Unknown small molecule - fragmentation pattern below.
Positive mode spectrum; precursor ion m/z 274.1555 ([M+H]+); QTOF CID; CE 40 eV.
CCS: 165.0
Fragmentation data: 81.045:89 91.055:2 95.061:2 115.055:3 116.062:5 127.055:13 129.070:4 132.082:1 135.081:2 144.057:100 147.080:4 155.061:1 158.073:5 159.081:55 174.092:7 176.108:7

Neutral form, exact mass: 273.1477
Major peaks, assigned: 159.081 C11H11O+, 127.055 C10H7+, 81.045 C4H5N2+
Which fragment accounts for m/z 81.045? C4H5N2+
Anyone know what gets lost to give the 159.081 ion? C4H9N3O
Which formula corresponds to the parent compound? C15H19N3O2
Deduced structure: COc1cccc(C2CC(O)CN2Cc2c[nH]cn2)c1
